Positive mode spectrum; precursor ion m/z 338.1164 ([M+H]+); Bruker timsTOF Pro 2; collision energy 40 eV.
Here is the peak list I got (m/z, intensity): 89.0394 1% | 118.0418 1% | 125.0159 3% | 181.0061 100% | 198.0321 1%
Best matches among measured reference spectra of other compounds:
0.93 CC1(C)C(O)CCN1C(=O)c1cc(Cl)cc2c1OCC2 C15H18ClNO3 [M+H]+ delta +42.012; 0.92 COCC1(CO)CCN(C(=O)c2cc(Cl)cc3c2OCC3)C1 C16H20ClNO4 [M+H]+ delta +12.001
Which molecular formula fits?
C17H20ClNO4
Write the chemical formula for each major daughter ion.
181.0061 C9H6ClO2+, 125.0159 C7H6Cl+
Substructures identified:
amide; alcohol; benzene ring; aryl chloride
Proposed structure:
O=C(NC1CC(O)C12CCOCC2)c1cc(Cl)cc2c1OCC2
Compound:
5-chloro-N-[(1R,3R)-3-hydroxy-7-oxaspiro[3.5]nonan-1-yl]-2,3-dihydro-1-benzofuran-7-carboxamide
